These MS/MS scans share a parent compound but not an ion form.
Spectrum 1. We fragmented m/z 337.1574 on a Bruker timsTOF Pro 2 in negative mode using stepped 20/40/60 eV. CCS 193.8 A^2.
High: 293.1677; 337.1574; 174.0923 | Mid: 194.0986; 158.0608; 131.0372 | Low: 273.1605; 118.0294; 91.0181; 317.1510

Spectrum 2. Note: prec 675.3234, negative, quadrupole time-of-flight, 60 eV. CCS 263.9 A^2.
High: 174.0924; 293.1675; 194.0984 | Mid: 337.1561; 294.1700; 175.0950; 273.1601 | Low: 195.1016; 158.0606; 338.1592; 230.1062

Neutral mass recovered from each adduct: 338.1647 from 337.1574 as [M-H]-, 338.1653 from 675.3234 as [2M-H]-.
Identify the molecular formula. C17H23FN2O4. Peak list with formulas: from the [M-H]- precursor, 293.1677 C16H22FN2O2-, 273.1605 C16H21N2O2-, 194.0986 C11H13FNO-, 174.0923 C11H12NO-, 158.0608 C10H8NO-. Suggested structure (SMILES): CC(C)CC(=O)Nc1ccc(C(=O)NC(C(=O)O)C(C)C)cc1F. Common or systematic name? 2-{[3-fluoro-4-(3-methylbutanamido)phenyl]formamido}-3-methylbutanoic acid.
